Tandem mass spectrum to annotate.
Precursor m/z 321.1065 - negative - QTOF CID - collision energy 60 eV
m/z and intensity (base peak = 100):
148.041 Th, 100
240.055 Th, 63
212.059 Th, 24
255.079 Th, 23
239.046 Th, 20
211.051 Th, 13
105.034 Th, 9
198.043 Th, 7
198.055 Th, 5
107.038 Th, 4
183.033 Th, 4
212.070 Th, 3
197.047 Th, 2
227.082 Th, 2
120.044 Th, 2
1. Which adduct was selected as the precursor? [M-H]-
2. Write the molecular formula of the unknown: C16H16F2N2O3
3. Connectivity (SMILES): Cc1ccc(NC(=O)c2ccc(=O)n(C)c2)cc1OCC(F)F
